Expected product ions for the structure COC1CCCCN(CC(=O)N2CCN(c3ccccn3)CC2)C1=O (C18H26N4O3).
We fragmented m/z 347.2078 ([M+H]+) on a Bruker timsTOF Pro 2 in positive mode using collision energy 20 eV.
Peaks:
s [> 30 %]: [184.0972]
m [5–30 %]: [128.1073,156.1021,164.1182,347.2080]
CCS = 174.1
